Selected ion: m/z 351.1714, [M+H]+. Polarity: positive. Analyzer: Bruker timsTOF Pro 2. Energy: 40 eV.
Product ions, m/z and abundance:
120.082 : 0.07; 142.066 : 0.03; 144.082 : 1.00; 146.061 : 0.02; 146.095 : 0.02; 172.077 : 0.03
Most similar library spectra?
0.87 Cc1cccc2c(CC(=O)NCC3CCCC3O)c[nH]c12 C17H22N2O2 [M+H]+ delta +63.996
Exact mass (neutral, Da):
350.1630
Which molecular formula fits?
C21H22N2O3
Which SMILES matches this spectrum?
CC(=O)OCCc1cccc(NC(=O)Cc2c[nH]c3cccc(C)c23)c1
